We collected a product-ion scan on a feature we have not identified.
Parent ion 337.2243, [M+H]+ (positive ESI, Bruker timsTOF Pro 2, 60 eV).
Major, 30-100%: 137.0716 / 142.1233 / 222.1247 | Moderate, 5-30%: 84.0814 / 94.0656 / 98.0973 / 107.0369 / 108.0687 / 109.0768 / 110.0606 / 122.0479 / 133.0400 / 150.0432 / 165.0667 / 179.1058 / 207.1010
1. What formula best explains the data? C17H28N4O3
2. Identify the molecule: 1-{2-[(2R,6S)-2,6-dimethylmorpholin-4-yl]ethyl}-3-(6-methoxy-2-methylpyridin-3-yl)-1-methylurea
3. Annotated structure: C1(C)CN(CCN(C)C(=O)Nc2ccc(OC)nc2C)CC(C)O1
